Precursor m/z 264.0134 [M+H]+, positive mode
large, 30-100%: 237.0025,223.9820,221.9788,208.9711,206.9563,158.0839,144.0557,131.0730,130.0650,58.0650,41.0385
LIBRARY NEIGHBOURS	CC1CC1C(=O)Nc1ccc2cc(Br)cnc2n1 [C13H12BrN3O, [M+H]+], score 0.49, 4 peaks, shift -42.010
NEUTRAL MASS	263.0058
FORMULA	C11H10BrN3
PRECURSOR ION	C11H11BrN3+
FRAGMENTS	223.9820 C8H7BrN3+; 58.0650 C3H8N+; 41.0385 C3H5+
CLASS	Diazanaphthalenes / Benzodiazines
SMILES	C=CCNc1ncnc2ccc(Br)cc12
NAME	SMER28
INSTRUMENT	Orbitrap ID-X
COLLISION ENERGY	NCE 60
